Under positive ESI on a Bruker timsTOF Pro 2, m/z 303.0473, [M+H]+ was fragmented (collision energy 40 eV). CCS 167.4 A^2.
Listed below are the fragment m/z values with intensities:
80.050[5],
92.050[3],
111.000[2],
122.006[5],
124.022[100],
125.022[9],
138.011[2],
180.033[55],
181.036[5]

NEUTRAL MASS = 302.0393
CANDIDATE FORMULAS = C14H11ClN4S (+2.4 ppm), C12H10N6S2 (-2.7 ppm), C7H10F3N4O4P (+2.8 ppm), C10H7N8O2P (-9.7 ppm), C9H13F3N2O2S2 (+9.8 ppm); 71 CHNOPSFCl formulas within 10 ppm
FORMULA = C14H11ClN4S
FRAGMENTS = 180.033 C8H7ClN3+; 124.022 C6H6NS+; 122.006 C6H4NS+; 92.050 C6H6N+; 80.050 C5H6N+
RDBE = 11
SMILES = Clc1cccc(-n2cnnc2SCc2ccccn2)c1
